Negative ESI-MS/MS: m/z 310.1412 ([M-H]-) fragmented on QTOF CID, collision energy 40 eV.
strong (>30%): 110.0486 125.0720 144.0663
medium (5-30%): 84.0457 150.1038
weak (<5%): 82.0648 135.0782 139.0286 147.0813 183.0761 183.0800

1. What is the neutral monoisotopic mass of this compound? 311.1481
2. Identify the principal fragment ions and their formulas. 150.1038 C8H12N3-, 144.0663 C6H10NO3-, 125.0720 C6H9N2O-, 110.0486 C5H6N2O-, 84.0457 C4H6NO-
3. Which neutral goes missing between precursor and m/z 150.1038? C6H8O5
4. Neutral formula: C14H21N3O5
5. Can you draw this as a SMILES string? Cc1c(OCC(=O)N2CCOCC2CC(=O)O)c(C)nn1C
6. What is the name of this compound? 2-(4-{2-[(1,3,5-trimethyl-1H-pyrazol-4-yl)oxy]acetyl}morpholin-3-yl)acetic acid
